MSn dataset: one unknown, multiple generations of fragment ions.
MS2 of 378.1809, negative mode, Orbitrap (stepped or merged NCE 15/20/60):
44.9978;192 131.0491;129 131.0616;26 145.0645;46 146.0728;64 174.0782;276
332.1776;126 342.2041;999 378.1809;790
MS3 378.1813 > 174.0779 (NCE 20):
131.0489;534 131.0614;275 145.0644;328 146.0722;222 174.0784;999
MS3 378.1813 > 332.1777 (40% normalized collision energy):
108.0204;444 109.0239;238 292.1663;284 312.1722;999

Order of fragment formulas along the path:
C17H25ClN7O- -(C9H17ClN2O)-> C8H8N5-
Question: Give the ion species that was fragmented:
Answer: [M+Cl]-
Question: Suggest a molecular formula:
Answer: C17H25N7O
Question: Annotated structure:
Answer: Cc1nnnn1-c1cccc(NC(=O)NCCN2CCC(C)CC2)c1
